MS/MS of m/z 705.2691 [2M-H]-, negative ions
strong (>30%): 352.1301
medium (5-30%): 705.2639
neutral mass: 353.1376
formula: C19H19N3O4
fragments: 352.1301 C19H18N3O4-
instrument: Bruker timsTOF Pro 2
collision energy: 20 eV
ccs: 248.9
